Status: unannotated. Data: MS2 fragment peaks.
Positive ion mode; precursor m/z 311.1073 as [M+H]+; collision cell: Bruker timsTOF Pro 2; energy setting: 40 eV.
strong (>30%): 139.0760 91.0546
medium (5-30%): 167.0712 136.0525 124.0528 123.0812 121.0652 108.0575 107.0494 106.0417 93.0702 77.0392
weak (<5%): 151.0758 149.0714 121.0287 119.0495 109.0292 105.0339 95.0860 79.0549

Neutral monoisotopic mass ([M+H]+): 311.1073 - 1.0073 = 310.1000 Da
Mass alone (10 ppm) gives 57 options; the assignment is C14H18N2O4S, error +4.2 ppm, RDBE 7.
Major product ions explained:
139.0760 C8H11O2+, loss of C6H8N2O2S
123.0812 C8H11O+, loss of C6H8N2O3S
121.0652 C8H9O+, loss of C6H10N2O3S
91.0546 C7H7+, loss of C7H12N2O4S
77.0392 C6H5+, loss of C8H14N2O4S; phenyl
Structure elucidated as COc1cc(S(=O)(=O)n2nc(C)cc2C)c(OC)cc1C; its formula is C14H18N2O4S.
